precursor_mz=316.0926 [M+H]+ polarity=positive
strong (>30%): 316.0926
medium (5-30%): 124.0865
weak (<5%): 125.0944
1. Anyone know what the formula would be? C13H15F2N3O2S
2. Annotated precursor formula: C13H16F2N3O2S+
3. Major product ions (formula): 125.0944 C6H11N3+, 124.0865 C6H10N3+
4. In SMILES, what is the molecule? CCc1nn(C)cc1NS(=O)(=O)c1cc(C)c(F)cc1F
5. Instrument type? Orbitrap ID-X
6. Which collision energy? NCE 15
